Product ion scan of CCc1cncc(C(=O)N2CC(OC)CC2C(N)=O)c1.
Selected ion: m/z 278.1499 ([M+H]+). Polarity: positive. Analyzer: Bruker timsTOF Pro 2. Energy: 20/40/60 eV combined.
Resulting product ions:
134.061 100 C8H8NO+
233.129 69 C13H17N2O2+
106.066 59 C7H8N+
77.039 15 C6H5+
79.055 10
78.036 5 C5H4N+
278.151 4 C14H20N3O3+
261.124 2 C14H17N2O3+
CCS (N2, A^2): 165.8
